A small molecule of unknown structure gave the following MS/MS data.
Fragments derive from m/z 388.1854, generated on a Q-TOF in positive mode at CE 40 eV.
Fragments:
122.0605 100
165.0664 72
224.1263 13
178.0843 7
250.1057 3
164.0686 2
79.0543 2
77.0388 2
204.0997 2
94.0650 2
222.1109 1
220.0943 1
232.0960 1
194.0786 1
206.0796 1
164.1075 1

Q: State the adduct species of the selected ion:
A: [M+H]+
Q: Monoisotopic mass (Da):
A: 387.1770
Q: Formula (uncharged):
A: C18H24F3N3O3
Q: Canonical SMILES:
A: COc1cccc(CNC(=O)N2CCC(C(F)(F)F)C3(CCOCC3)C2)n1
Q: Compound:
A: N-[(6-methoxypyridin-2-yl)methyl]-5-(trifluoromethyl)-9-oxa-2-azaspiro[5.5]undecane-2-carboxamide
